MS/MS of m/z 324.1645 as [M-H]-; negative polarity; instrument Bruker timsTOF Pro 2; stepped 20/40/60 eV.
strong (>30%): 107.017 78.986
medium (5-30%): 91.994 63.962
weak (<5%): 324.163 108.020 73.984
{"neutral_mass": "325.1712", "precursor_ion": "C17H26NO3S-", "fragments": "107.017 C3H7O2S-, 91.994 C2H4O2S-, 78.986 CH3O2S-, 63.962 O2S-", "formula": "C17H27NO3S", "rdbe": "5", "groups": "amide, benzene ring", "smiles": "CC(C)c1ccc(C(NC(=O)C(C)S(C)(=O)=O)C(C)C)cc1"}
